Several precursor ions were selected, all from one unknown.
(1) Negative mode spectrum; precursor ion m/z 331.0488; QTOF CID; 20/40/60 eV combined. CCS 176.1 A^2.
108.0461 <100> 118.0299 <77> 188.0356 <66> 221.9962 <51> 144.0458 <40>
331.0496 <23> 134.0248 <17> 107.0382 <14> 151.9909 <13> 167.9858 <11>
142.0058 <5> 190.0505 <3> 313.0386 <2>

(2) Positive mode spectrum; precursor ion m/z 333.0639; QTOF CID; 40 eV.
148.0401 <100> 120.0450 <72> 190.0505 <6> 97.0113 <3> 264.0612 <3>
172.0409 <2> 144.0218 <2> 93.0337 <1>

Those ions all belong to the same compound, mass 332.0561 from 331.0488 as [M-H]-, 332.0566 from 333.0639 as [M+H]+.
Empirical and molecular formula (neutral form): C16H13ClN2O4. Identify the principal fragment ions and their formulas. from the [M-H]- precursor, 221.9962 C10H5ClNO3-; 188.0356 C10H6NO3-; 144.0458 C9H6NO-; 118.0299 C7H4NO-; 108.0461 C6H6NO-. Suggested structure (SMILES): O=C(CC1Oc2ccccc2NC1=O)Nc1ccc(O)c(Cl)c1.
